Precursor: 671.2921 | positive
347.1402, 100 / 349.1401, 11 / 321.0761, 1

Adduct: [2M+Na]+
Neutral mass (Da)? 324.1508
Candidate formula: C16H24N2O3S
Instrument: Bruker timsTOF Pro 2
Which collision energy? 20 eV
CCS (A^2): 251.6
